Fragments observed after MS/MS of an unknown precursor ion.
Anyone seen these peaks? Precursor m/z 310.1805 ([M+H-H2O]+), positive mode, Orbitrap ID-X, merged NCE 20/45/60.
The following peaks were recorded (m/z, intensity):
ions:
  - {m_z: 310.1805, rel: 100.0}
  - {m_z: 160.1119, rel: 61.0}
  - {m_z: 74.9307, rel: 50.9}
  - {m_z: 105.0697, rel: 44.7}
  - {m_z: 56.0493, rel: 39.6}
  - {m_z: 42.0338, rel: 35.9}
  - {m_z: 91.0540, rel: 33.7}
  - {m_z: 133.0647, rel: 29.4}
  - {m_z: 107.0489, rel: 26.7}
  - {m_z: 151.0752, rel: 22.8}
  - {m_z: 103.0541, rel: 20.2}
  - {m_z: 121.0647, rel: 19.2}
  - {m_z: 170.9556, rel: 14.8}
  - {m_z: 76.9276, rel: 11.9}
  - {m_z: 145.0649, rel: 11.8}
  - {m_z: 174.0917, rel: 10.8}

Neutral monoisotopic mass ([M+H-H2O]+): 310.1805 + 17.0033 = 327.1838 Da
Tolerance 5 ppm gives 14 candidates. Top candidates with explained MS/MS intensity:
C20H25NO3 +1.1 ppm, 82%
C17H26FNO4 -2.4 ppm, 82%
C14H26N5O2P +4.2 ppm, 77%
Result: C20H25NO3 (+1.1 ppm, RDBE 9). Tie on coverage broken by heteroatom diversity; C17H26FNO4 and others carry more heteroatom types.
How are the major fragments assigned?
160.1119 C11H14N+, loss of C9H10O2
105.0697 C8H9+, loss of C12H15NO2
91.0540 C7H7+, loss of C13H17NO2; benzyl/tropylium
56.0493 C3H6N+, loss of C17H18O2
42.0338 C2H4N+, loss of C18H20O2
Hit: Traxoprodil, C20H25NO3, CC(C(O)c1ccc(O)cc1)N1CCC(O)(c2ccccc2)CC1
